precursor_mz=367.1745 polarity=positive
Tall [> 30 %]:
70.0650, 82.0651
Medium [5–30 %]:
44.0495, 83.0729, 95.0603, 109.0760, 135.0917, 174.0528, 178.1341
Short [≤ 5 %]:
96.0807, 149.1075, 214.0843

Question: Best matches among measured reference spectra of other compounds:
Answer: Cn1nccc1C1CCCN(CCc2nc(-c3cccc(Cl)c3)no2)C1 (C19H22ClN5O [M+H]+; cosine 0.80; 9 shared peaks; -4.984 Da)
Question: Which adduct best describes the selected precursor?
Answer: [M+H]+
Question: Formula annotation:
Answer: C18H21F3N4O
Question: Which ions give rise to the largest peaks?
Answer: 95.0603 C5H7N2+, 82.0651 C5H8N+, 70.0650 C4H8N+
Question: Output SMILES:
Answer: Cn1nccc1C1CCCN(CC(=O)Nc2cccc(C(F)(F)F)c2)C1
Question: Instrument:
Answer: Orbitrap ID-X
Question: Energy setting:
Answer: NCE 60
